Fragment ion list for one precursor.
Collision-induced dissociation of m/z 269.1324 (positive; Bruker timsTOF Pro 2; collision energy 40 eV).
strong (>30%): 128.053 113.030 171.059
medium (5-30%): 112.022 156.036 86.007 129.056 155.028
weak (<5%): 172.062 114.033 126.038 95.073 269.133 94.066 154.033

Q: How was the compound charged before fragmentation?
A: [M+H]+
Q: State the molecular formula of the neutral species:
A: C13H20N2O2S
Q: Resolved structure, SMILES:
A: CC(C)c1ncc(C(=O)NC2(C)CCCOC2)s1
Q: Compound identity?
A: N-(3-methyloxan-3-yl)-2-(propan-2-yl)-1,3-thiazole-5-carboxamide
